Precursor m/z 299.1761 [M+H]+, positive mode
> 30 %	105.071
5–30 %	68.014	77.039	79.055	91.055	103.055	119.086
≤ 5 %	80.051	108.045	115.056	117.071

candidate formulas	C18H22N2O2 (+2.3 ppm), C17H27ClO2 (-3.8 ppm), C15H26ClF3 (+4.4 ppm), C10H27ClN6S (-6.1 ppm), C11H27FN4S2 (+9.1 ppm); 24 CHNOPSFCl formulas within 10 ppm
formula	C18H22N2O2
diagnostic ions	77.039 = phenyl
smiles	Cc1cccc(C(C)(C)CNC(=O)c2conc2C2CC2)c1
name	3-cyclopropyl-N-[2-methyl-2-(3-methylphenyl)propyl]-1,2-oxazole-4-carboxamide
instrument	Bruker timsTOF Pro 2
collision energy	60 eV
ccs	170.1
